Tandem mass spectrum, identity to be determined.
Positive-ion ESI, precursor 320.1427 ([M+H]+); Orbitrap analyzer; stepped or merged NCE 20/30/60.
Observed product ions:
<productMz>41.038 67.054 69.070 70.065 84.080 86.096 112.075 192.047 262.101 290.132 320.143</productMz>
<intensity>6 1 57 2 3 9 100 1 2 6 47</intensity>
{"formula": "C16H21N3O2S", "groups": "nitrile, urea, piperidine, thiophene", "name": "N-(3-cyano-5,5-dimethyl-4,7-dihydro-5H-thieno[2,3-c]pyran-2-yl)-1-piperidinecarboxamide", "smiles": "s1c2c(c(C#N)c1NC(=O)N1CCCCC1)CC(C)(C)OC2"}
